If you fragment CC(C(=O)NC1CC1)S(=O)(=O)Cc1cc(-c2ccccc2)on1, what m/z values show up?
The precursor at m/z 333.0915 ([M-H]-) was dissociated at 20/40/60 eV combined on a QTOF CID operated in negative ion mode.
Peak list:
strong (>30%): 119.0500 176.0386 [C6H10NO3S-] 289.0794
medium (5-30%): 112.0752 143.0445 186.0925 187.0966 212.0740 269.1331 333.0968
